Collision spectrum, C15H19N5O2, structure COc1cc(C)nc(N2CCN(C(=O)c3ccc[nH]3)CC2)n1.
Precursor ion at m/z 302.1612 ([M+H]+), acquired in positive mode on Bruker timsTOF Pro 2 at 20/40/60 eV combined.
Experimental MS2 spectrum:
large (>30%): 166.098	209.140. medium (5-30%): 84.081	94.029	123.056	140.082	235.119	302.162.
